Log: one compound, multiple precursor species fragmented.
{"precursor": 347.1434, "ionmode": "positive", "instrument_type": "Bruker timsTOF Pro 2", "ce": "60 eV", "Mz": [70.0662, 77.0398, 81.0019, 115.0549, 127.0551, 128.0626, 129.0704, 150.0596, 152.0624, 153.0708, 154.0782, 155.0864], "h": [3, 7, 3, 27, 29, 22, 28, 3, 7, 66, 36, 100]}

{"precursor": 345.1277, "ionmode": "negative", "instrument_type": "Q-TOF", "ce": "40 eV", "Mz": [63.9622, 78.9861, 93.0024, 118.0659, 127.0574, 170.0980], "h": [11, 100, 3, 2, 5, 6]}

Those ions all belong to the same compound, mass 346.1361 from 347.1434 as [M+H]+; 346.1350 from 345.1277 as [M-H]-.
Question: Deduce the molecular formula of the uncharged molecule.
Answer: C18H22N2O3S
Question: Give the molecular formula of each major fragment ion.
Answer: from the [M+H]+ precursor, 155.0864 C12H11+; 154.0782 C12H10+; 153.0708 C12H9+; 129.0704 C10H9+; 127.0551 C10H7+
Question: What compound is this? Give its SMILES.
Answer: CC(NC(=O)N1CCC(S(C)(=O)=O)C1)c1ccc2ccccc2c1
